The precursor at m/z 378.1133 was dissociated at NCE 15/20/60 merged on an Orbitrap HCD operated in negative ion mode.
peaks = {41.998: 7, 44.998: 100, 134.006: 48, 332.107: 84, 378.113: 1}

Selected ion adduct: [M+HCOO]-. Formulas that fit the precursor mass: C11H22F2NO6P (-0.6 ppm), C16H19N3O3S (+1.2 ppm), C10H25Cl2N5OS (-1.8 ppm), C11H14F3N7O2 (-3.0 ppm), C15H24ClNO3S (-4.3 ppm); 34 CHNOPSFCl formulas within 5 ppm. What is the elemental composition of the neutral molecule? C16H19N3O3S. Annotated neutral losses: CH2O2 (formic acid from the adduct) to 332.107. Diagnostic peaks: 41.998 = cyanate. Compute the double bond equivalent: 9. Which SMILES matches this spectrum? COC(=O)N1CCC(CNC(=O)c2ccc3ncsc3c2)CC1.
